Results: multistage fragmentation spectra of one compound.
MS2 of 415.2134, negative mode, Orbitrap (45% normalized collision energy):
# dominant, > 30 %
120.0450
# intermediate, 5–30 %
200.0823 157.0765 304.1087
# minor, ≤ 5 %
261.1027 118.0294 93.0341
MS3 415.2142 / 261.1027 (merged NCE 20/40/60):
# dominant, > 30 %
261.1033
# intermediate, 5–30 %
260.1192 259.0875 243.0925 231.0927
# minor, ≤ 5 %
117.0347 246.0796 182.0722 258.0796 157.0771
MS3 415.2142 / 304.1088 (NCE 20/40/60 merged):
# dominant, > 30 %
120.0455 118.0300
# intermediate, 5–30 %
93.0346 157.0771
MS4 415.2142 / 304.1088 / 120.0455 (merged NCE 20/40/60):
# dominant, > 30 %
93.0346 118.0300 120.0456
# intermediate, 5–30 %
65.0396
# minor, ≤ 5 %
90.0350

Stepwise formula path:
C25H27N4O2-, minus C8H14N2O gives C17H13N2O-
C25H27N4O2-, minus C7H13N gives C18H14N3O2-, minus C11H8N2O gives C7H6NO-
Ion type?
[M-H]-
Which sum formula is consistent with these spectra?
C25H28N4O2
Structural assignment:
c1ccc(-c2nc(C(=O)NC3CC4(CCN(C)CC4)Oc4ccccc43)c(C)[nH]2)cc1
